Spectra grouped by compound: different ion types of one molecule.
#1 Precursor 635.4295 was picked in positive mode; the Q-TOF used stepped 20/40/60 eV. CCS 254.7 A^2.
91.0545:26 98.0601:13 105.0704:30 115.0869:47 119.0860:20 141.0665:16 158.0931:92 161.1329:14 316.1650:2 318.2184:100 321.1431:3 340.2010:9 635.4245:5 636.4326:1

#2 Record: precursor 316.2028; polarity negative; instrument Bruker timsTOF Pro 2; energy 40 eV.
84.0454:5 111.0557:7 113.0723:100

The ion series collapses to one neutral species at 317.2111 from 635.4295 as [2M+H]+; 317.2101 from 316.2028 as [M-H]-.
formula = C18H27N3O2
fragments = from the [2M+H]+ precursor, 318.2184 C18H28N3O2+; 158.0931 C6H12N3O2+; 141.0665 C6H9N2O2+; 115.0869 C5H11N2O+; 91.0545 C7H7+
name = 1-(2-ethyl-1-phenylbutyl)-3-[(5-oxopyrrolidin-2-yl)methyl]urea
smiles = CCC(CC)C(NC(=O)NCC1CCC(=O)N1)c1ccccc1
